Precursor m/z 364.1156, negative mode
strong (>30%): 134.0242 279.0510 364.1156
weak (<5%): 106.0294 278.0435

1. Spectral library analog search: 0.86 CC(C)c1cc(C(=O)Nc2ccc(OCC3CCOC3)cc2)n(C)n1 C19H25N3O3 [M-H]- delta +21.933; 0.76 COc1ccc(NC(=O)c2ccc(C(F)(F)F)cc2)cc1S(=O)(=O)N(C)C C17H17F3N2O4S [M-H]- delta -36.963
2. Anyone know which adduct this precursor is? [M-H]-
3. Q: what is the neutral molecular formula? C19H18F3NO3
4. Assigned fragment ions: 279.0510 C14H8F3NO2-; 134.0242 C7H4NO2-
5. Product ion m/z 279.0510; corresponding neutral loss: C5H9O
6. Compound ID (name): N-[4-(tetrahydro-2-furanylmethoxy)phenyl]-3-(trifluoromethyl)benzamide
7. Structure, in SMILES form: O(CC1CCCO1)c1ccc(NC(=O)c2cccc(C(F)(F)F)c2)cc1
8. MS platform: Orbitrap ID-X
9. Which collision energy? stepped or merged NCE 20/45/60
